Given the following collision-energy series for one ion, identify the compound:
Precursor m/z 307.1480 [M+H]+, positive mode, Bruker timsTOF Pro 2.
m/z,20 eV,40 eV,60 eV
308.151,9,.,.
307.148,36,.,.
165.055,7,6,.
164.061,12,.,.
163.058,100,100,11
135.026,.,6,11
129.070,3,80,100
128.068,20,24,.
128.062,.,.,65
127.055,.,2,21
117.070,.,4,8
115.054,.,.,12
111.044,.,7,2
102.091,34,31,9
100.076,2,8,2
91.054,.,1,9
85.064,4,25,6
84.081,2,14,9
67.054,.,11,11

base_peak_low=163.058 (C10H11S+); base_peak_high=129.070 (C10H9+)
Fragment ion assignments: 163.058 C10H11S+, 135.026 C8H7S+, 129.070 C10H9+, 128.062 C10H8+, 127.055 C10H7+, 115.054 C9H7+, 102.091 C5H12NO+, 85.064 C5H9O+. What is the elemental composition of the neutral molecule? C16H22N2O2S. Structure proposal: O=C(NCC1SCCc2ccccc21)N1CCCC1CO.
